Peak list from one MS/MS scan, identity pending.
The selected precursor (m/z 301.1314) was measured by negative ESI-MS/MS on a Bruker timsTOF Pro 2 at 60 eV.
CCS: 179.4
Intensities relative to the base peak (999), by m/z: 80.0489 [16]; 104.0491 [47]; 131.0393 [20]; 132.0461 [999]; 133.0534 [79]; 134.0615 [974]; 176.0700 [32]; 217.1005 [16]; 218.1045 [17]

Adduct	[M-H]-
Neutral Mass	302.1379
Precursor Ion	C15H17N4O3-
Fragments	176.0700 C10H10NO2-, 134.0615 C8H8NO-, 132.0461 C8H6NO-, 104.0491 C7H6N-
Formula	C15H18N4O3
Rdbe	9
Groups	amide, pyridine
Smiles	Cc1noc(C(C)(C)NC(=O)c2cc3c([nH]c2=O)CCC3)n1
